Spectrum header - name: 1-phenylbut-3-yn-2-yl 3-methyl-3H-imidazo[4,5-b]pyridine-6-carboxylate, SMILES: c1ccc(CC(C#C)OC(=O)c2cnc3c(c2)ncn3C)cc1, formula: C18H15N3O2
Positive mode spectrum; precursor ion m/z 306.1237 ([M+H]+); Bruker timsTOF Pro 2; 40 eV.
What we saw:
{93.045, 3}
{128.063, 3}
{132.056, 19}
{134.072, 14}
{178.062, 100}
